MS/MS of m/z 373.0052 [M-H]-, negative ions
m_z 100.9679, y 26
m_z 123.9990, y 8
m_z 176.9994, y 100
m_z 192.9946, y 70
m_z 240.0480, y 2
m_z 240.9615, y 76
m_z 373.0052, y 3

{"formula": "C13H9F3N4O2S2", "fragments": "240.9615 C7H4F3O2S2-, 176.9994 C7H4F3S-, 100.9679 CF3S-", "groups": "sulfonamide; thioether; benzene ring; pyridine; trifluoromethyl", "smiles": "O=S(=O)(Nc1nnc2ccccn12)c1ccc(SC(F)(F)F)cc1", "name": "N-{[1,2,4]triazolo[4,3-a]pyridin-3-yl}-4-[(trifluoromethyl)sulfanyl]benzene-1-sulfonamide", "instrument": "Bruker timsTOF Pro 2", "collision_energy": "40 eV", "ccs": "178.6"}
